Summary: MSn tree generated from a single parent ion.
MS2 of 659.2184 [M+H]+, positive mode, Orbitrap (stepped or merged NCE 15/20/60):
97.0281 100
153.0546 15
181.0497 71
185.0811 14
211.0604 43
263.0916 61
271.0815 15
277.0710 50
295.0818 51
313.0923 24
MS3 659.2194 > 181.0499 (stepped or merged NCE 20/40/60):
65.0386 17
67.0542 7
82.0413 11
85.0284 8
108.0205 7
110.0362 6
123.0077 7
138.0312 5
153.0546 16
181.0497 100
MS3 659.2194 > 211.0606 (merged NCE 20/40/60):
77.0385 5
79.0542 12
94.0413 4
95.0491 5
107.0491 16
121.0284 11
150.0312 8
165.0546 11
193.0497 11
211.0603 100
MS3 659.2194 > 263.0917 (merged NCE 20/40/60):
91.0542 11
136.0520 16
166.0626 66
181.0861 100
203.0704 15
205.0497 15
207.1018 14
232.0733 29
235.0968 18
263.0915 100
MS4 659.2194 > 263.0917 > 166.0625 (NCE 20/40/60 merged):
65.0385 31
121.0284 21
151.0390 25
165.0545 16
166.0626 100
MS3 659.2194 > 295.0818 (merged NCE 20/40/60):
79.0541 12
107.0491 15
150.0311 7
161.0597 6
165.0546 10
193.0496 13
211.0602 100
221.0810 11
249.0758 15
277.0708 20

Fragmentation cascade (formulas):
C29H39O17+ -(C20H30O13)-> C9H9O4+
C29H39O17+ -(C19H28O12)-> C10H11O5+
C29H39O17+ -(C15H24O12)-> C14H15O5+ -(C5H5O2)-> C9H10O3+
C29H39O17+ -(C15H24O10)-> C14H15O7+
Suggest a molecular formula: C29H38O17
SMILES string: COc1cc(C(=O)OCC2(O)COC(OCC3OC(Oc4c(OC)cc(CO)cc4OC)C(O)C(O)C3O)C2O)cc(OC)c1O
